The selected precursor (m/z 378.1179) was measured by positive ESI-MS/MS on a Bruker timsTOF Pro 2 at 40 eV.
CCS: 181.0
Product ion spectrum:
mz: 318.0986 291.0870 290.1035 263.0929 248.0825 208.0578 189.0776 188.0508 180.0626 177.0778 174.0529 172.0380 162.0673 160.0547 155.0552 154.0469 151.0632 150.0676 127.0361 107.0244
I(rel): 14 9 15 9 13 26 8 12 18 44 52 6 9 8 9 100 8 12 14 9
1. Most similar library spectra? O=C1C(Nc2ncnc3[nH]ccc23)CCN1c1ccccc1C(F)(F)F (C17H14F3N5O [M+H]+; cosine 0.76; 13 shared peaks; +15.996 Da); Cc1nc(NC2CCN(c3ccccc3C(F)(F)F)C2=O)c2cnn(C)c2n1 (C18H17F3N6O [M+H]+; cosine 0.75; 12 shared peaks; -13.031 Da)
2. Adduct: [M+H]+
3. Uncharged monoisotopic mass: 377.1100
4. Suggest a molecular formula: C17H14F3N5O2
5. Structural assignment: Cc1noc2ncnc(NC3CCN(c4ccccc4C(F)(F)F)C3=O)c12
